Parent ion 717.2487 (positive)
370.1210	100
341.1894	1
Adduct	[2M+Na]+
Formula	C17H21N3O3S
Precursor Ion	C34H42N6NaO6S2+
Rdbe	9
Instrument	Bruker timsTOF Pro 2
Collision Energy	40 eV
Ccs	261.9
